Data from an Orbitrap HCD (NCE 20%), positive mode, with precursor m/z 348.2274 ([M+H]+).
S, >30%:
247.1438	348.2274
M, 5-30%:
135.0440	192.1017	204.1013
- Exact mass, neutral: 347.2209
- Candidate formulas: C14H30ClN7O (+0.3 ppm), C13H30N7O2P (+0.8 ppm), C17H31F2N3S (-1.6 ppm), C19H29N3O3 (-2.2 ppm); 10 CHNOPSFCl formulas within 5 ppm
- What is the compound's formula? C19H29N3O3
- Which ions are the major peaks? 247.1438 C14H19N2O2+, 192.1017 C11H14NO2+, 135.0440 C8H7O2+
- Best-matching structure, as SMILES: CCN(CC)C(=O)CN1CCCN(C(=O)c2ccccc2OC)CC1
